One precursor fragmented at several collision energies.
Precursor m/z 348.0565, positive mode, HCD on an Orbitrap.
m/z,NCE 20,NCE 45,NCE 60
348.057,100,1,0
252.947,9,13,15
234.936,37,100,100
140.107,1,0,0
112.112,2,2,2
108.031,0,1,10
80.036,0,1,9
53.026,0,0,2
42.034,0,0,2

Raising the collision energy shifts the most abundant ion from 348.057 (C12H19IN3O+) to 234.936 (C5H4IN2O+).
How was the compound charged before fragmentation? [M+H]+. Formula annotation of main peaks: 234.936 C5H4IN2O+. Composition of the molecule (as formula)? C12H18IN3O. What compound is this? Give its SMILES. CC1CC(C)CN(C(=O)c2nn(C)cc2I)C1.
